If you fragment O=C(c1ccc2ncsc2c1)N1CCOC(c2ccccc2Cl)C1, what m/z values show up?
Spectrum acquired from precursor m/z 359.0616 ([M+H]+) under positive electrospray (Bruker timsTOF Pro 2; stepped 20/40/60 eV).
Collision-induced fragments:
peak(90.034, 2)
peak(106.995, 2)
peak(134.006, 43) C7H4NS+
peak(162.002, 100) C8H4NOS+
peak(206.027, 9) C10H8NO2S+
peak(236.053, 4)
peak(272.030, 6)
peak(341.052, 3) C18H14ClN2OS+
peak(359.062, 36) C18H16ClN2O2S+
CCS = 179.6
